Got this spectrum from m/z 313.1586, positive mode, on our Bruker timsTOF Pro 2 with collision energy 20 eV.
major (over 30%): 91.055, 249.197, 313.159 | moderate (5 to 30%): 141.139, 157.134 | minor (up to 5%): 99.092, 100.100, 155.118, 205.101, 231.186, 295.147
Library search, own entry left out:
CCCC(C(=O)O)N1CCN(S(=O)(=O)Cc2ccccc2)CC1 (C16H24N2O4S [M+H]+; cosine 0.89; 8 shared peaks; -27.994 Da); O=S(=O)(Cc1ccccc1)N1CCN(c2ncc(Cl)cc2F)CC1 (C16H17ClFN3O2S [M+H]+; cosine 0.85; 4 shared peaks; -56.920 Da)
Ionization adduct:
[M+H]+
Formula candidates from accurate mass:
C13H18F2N6O (+1.0 ppm), C15H24N2O3S (+1.8 ppm), C13H29O4PS (-3.5 ppm), C12H23ClF2N4O (-4.9 ppm), C12H28N2O3S2 (-9.0 ppm); 35 CHNOPSFCl formulas within 10 ppm
Anyone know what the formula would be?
C15H24N2O3S
What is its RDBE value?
5
Proposed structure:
CCC(O)CN1CCN(S(=O)(=O)Cc2ccccc2)CC1
